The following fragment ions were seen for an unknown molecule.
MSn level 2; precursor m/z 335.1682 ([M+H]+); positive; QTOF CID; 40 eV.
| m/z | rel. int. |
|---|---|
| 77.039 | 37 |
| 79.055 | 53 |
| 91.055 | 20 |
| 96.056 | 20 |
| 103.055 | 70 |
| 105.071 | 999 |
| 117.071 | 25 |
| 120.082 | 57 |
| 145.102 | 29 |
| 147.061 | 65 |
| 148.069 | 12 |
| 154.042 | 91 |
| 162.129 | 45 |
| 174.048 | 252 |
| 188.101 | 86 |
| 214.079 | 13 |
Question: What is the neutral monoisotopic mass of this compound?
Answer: 334.1605
Question: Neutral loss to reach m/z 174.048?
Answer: C11H15N
Question: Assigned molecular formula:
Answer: C17H20F2N4O
Question: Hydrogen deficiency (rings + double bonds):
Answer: 9
Question: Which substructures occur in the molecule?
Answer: urea, benzene ring, pyrazole
Question: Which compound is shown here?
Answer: 3-[1-(2,2-difluoroethyl)-1H-pyrazol-3-yl]-1-(2-phenylethyl)-1-(prop-2-en-1-yl)urea
Question: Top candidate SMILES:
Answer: C=CCN(CCc1ccccc1)C(=O)Nc1ccn(CC(F)F)n1
